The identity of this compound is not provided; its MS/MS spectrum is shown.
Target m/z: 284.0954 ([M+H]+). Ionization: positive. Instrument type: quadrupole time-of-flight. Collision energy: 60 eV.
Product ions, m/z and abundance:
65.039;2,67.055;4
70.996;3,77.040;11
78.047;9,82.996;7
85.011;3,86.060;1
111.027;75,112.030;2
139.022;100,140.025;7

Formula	C13H17NO4S
Name	2-[4-(4,5-dimethylthiophene-3-carbonyl)morpholin-3-yl]acetic acid
Smiles	Cc1scc(C(=O)N2CCOCC2CC(=O)O)c1C
